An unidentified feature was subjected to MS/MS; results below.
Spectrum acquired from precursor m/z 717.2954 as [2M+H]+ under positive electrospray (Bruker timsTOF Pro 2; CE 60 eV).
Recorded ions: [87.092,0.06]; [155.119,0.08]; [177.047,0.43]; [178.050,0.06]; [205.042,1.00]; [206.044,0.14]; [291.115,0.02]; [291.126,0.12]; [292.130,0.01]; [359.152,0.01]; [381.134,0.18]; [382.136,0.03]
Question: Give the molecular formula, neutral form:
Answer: C18H19FN4O3
Question: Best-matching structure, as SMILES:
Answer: O=C(Cn1cnc2cccc(F)c2c1=O)N1CCN(C(=O)C2CC2)CC1
